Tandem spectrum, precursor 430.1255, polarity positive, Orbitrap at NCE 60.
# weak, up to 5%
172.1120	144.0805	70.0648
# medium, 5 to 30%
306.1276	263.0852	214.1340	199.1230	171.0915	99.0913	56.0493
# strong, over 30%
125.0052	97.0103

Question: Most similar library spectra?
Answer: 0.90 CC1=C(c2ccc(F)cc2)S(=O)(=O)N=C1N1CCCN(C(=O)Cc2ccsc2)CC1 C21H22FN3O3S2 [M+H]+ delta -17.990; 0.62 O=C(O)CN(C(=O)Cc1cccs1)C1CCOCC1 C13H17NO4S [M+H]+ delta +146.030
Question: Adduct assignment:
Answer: [M+H]+
Question: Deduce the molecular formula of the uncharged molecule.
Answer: C21H23N3O3S2
Question: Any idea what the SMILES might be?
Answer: C1(N2CCCN(C(=O)Cc3cccs3)CC2)=NS(=O)(=O)C(c2ccccc2)=C1C
Question: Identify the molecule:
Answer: 1-[4-(4-METHYL-1,1-DIOXIDO-5-PHENYL-3-ISOTHIAZOLYL)-1,4-DIAZEPAN-1-YL]-2-(2-THIENYL)ETHANONE
